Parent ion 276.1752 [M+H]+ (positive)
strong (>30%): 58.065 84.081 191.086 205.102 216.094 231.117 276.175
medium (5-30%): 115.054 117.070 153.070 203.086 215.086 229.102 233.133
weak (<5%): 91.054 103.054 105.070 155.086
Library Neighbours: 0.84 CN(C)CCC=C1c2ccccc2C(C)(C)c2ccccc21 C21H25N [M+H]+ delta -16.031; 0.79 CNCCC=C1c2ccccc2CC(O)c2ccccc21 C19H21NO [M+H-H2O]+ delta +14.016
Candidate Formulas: C20H21N (+1.9 ppm), C12H22F5N (+2.5 ppm), C10H19F2N7 (+3.4 ppm); 6 CHNOPSFCl formulas within 5 ppm
Formula: C20H21N
Diagnostic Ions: 58.065 = dimethyliminium
Rdbe: 11
Class: Dibenzocycloheptenes
Groups: tertiary amine, benzene ring
Name: cyclobenzaprine
Smiles: CN(C)CCC=C1c2ccccc2C=Cc2ccccc21
Instrument: Orbitrap ID-X
Collision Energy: NCE 30
